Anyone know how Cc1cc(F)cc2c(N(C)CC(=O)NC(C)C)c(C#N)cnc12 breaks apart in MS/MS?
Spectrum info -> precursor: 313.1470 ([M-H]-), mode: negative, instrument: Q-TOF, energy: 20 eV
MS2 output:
strong (>30%): 228.0944 [C13H11FN3-] 213.0711
medium (5-30%): 313.1474 [C17H18FN4O-] 185.0526 [C11H6FN2-]
